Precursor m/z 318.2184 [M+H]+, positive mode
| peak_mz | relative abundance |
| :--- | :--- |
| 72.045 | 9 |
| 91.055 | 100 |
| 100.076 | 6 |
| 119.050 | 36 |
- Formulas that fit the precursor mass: C11H27N9S (+0.3 ppm), C18H27N3O2 (+2.5 ppm), C8H25F2N9O2 (+3.8 ppm); 12 CHNOPSFCl formulas within 10 ppm
- Molecular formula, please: C18H27N3O2
- Main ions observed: 119.050 C8H7O+; 100.076 C5H10NO+; 91.055 C7H7+; 72.045 C3H6NO+
- Moieties: amide, urea, benzene ring, piperidine
- SMILES: CCN(CC)C(=O)N1CCC(NC(=O)c2ccccc2C)CC1
- Instrument: Bruker timsTOF Pro 2
- Which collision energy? 60 eV
- Collision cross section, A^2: 176.6
